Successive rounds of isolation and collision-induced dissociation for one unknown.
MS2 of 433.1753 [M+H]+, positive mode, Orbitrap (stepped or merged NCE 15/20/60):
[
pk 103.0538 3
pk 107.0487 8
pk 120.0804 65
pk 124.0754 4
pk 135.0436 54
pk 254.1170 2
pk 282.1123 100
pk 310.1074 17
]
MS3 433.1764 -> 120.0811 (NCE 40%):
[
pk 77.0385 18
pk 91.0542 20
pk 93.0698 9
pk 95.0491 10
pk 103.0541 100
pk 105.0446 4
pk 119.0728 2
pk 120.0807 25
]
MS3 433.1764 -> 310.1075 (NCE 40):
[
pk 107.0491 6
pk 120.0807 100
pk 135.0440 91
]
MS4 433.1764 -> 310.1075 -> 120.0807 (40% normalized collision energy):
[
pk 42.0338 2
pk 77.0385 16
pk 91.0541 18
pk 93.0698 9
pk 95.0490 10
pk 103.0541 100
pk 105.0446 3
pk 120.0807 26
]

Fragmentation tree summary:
C25H25N2O5+ -(C17H15NO5)-> C8H10N+
C25H25N2O5+ -(C7H9NO)-> C18H16NO4+ -(C10H6O4)-> C8H10N+
- Molecular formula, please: C25H24N2O5
- Compound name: EiM08-08788
- Resolved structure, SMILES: C(=O)(Nc1cccc(OC)c1)C(Cc1ccccc1)NC(=O)C1COc2ccccc2O1
